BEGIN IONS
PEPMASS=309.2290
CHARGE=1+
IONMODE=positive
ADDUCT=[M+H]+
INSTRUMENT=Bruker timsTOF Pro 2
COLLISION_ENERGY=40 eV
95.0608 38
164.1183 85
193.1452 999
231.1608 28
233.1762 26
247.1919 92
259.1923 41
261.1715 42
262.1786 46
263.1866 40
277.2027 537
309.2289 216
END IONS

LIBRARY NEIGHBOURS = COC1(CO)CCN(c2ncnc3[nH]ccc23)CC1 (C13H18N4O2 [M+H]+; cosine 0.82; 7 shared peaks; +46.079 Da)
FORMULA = C16H28N4O2
FRAGMENTS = 277.2027 C15H25N4O+; 247.1919 C14H23N4+; 193.1452 C10H17N4+
SMILES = COC1(CO)CCN(c2cc(C(C)C)nc(N(C)C)n2)CC1
